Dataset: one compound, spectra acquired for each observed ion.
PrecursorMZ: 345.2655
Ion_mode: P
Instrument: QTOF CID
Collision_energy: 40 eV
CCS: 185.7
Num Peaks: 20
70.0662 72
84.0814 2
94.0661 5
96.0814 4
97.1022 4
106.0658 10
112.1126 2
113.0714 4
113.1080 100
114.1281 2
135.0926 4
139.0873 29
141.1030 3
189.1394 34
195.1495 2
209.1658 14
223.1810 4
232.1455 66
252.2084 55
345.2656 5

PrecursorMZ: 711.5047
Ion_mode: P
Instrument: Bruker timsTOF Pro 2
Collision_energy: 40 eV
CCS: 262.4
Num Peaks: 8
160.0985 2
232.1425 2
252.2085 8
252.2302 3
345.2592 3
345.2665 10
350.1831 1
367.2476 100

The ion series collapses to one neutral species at 344.2582 from 345.2655 as [M+H]+, 344.2577 from 711.5047 as [2M+Na]+.
{"formula": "C20H32N4O", "fragments": "from the [2M+Na]+ precursor, 367.2476 C20H32N4NaO+, 252.2085 C14H26N3O+", "smiles": "O=C(NC1CCCCCC1)NC1CCN(CCc2ccncc2)CC1"}
